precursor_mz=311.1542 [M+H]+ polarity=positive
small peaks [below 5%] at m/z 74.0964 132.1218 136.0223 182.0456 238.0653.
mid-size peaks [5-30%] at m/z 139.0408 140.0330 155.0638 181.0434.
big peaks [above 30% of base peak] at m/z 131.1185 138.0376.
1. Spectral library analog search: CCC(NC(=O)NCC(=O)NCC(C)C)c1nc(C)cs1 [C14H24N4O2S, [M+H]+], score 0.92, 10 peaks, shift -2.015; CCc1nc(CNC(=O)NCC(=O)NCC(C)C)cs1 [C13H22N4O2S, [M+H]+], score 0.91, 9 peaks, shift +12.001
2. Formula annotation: C14H22N4O2S
3. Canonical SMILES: CC(C)CNC(=O)CNC(=O)NC(c1nccs1)C1CC1
4. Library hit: 2-({[cyclopropyl(1,3-thiazol-2-yl)methyl]carbamoyl}amino)-N-(2-methylpropyl)acetamide
5. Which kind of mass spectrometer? Bruker timsTOF Pro 2
6. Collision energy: 20 eV
7. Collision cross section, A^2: 175.0
